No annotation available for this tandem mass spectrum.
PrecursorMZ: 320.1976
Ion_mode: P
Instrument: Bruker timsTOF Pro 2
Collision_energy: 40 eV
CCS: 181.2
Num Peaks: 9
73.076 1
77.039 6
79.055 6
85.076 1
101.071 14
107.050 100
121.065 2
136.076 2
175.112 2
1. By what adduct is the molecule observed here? [M+H]+
2. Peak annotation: 107.050 C7H7O+, 101.071 C4H9N2O+, 79.055 C6H7+, 77.039 C6H5+
3. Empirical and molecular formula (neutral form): C17H25N3O3
4. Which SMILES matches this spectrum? CN(CC(N)=O)CC(=O)NCc1ccccc1OC1CCCC1
